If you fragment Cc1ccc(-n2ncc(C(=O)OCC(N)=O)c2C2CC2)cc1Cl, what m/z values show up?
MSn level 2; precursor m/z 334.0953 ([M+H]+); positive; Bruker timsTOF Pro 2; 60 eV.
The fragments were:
5–30 %: m/z 156.0805
> 30 %: m/z 125.0152, 130.0646, 154.0648, 169.0815, 181.0761, 195.0918
